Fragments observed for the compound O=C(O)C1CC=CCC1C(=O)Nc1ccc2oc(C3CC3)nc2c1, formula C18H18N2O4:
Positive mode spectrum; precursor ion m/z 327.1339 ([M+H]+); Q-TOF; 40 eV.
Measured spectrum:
79.0544 17
81.0700 13
108.0450 13
173.0717 89
175.0873 53
201.0667 31
255.0772 100
309.1238 17
